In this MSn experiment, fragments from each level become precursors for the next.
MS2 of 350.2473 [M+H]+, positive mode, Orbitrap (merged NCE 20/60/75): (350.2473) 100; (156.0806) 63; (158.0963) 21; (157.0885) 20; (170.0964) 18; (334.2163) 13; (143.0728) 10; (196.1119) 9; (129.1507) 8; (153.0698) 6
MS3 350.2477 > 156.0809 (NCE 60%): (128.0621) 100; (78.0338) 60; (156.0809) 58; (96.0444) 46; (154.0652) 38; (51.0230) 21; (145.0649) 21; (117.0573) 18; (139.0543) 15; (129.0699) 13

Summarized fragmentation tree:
C24H32NO+ -(C13H22O)-> C11H10N+
FORMULA: C24H31NO
NAME: Abiraterone
SMILES: CC12CCC(O)CC1=CCC1C2CCC2(C)C(c3cccnc3)=CCC12
